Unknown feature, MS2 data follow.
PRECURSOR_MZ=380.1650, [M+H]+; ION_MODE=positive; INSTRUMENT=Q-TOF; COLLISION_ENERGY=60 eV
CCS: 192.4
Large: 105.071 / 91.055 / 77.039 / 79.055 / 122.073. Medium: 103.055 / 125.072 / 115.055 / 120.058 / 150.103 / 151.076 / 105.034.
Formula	C18H25N3O4S
Smiles	CCn1cc(C2OCCC2NS(=O)(=O)c2ccc(OC)c(C)c2C)cn1
Name	N-[(2R,3S)-2-(1-ethyl-1H-pyrazol-4-yl)oxolan-3-yl]-4-methoxy-2,3-dimethylbenzene-1-sulfonamide
